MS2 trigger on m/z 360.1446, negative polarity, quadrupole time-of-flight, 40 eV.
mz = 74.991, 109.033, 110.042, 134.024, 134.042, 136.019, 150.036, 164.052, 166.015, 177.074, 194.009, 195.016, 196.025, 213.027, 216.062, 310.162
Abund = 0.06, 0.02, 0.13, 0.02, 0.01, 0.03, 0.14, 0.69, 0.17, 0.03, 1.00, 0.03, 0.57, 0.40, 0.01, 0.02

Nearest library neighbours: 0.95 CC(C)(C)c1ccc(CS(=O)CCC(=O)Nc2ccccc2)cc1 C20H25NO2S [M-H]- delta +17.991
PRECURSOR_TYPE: [M-H]-
Give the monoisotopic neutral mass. 361.1512
Which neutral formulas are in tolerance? C20H24FNO2S (+1.9 ppm), C12H28FN3O4S2 (+3.7 ppm), C14H24ClF4N3O (-7.0 ppm); 70 CHNOPSFCl formulas within 10 ppm
What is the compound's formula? C20H24FNO2S
Canonical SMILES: CC(C)(C)c1ccc(CS(=O)CCC(=O)Nc2ccc(F)cc2)cc1
Q: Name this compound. 3-[(4-tert-butylphenyl)methanesulfinyl]-N-(4-fluorophenyl)propanamide
